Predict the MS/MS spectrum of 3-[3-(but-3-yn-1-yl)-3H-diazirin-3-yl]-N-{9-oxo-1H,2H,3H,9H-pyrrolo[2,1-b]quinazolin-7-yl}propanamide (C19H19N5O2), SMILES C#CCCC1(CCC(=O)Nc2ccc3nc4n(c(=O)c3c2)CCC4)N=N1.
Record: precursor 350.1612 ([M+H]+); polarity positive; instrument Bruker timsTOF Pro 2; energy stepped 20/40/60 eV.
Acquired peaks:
Mz 322.1555 Int 1000
Mz 201.0906 Int 609
Mz 242.0932 Int 475
Mz 174.0794 Int 372
Mz 228.0774 Int 218
Mz 214.0993 Int 122
Mz 203.0875 Int 99
Mz 200.0900 Int 96
